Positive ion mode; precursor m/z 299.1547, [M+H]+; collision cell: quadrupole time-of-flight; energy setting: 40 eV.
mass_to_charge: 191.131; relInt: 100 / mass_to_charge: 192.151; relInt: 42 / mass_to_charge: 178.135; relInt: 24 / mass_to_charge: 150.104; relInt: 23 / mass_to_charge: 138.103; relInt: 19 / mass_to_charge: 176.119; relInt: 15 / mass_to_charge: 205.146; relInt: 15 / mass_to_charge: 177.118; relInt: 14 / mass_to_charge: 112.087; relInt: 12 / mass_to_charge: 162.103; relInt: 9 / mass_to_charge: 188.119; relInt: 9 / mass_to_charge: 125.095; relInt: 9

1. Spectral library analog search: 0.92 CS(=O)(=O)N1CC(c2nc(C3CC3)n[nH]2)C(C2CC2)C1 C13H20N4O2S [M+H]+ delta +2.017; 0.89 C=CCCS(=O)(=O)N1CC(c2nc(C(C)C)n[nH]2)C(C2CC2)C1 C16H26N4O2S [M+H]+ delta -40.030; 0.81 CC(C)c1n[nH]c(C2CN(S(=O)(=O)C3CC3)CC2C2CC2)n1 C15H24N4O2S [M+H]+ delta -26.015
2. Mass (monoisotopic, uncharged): 298.1463
3. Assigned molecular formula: C13H22N4O2S
4. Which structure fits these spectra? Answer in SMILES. CC(C)c1n[nH]c(C2CN(S(C)(=O)=O)CC2C2CC2)n1
